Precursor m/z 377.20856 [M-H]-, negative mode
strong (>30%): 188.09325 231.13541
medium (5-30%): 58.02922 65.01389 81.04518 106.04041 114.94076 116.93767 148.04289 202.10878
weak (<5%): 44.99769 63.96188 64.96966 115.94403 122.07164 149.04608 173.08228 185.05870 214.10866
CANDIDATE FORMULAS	C18H32F2N2O2S (+1.5 ppm), C10H28F2N8O5 (+2.0 ppm), C21H26N6O (-2.6 ppm), C14H31N6O4P (+3.7 ppm), C21H31FN2OS (+4.6 ppm); 23 CHNOPSFCl formulas within 5 ppm
FORMULA	C21H26N6O
FRAGMENTS	231.13541 C11H15N6-; 202.10878 C10H12N5-; 188.09325 C9H10N5-
SMILES	C(CC(=O)NCCNc1cc(-n2ccnc2C)nc(C)n1)Cc1ccccc1
INSTRUMENT	Orbitrap ID-X
COLLISION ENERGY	60% (normalized)
